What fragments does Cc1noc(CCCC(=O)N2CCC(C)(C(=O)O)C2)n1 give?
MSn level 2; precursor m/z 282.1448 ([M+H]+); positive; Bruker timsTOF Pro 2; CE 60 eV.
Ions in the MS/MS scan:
84.082(1000)
83.025(433)
82.066(219)
112.076(207)
82.054(87)
67.057(68)
99.058(58)
97.028(50)
97.075(50)
125.072(43)
111.057(37)
68.052(35)
Collision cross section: 164.1
